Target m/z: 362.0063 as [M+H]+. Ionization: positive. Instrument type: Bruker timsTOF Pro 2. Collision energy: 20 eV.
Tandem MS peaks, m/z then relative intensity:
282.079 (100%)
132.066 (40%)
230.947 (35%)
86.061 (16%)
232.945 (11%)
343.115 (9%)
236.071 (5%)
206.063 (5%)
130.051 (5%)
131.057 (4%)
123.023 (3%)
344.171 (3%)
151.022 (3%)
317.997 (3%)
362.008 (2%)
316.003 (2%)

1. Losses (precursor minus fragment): BrH (hydrogen bromide) to 282.079
2. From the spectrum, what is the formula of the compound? C13H16BrNO4S
3. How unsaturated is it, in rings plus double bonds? 6
4. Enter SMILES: O=C(O)C1CN(C(=O)CCCc2ccc(Br)s2)CCO1
